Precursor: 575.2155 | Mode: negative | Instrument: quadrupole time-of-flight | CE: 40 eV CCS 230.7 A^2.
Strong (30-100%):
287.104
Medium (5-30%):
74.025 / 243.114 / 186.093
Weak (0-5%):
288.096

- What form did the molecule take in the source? [2M-H]-
- What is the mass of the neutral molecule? 288.1110
- Elemental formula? C15H16N2O4
- Functional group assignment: carboxylic acid, amide, benzene ring
- 2D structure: Cc1nc(CCC(=O)NCC(=O)O)oc1-c1ccccc1
